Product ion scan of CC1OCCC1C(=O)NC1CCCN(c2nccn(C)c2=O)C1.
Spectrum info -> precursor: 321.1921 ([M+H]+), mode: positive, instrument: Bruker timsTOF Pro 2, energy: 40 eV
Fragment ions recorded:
abundant, 30-100%	138.0663 [C6H8N3O+], 164.0821 [C8H10N3O+], 192.1135 [C10H14N3O+]
less abundant, 5-30%	69.0338 [C4H5O+], 84.0809 [C5H10N+], 152.1072 [C9H14NO+]
low abundance, 0-5%	111.0554 [C5H7N2O+], 126.0663 [C5H8N3O+], 151.0869 [C8H11N2O+], 163.0866 [C9H11N2O+], 196.1337 [C11H18NO2+], 210.1229, 235.1190 [C11H15N4O2+]
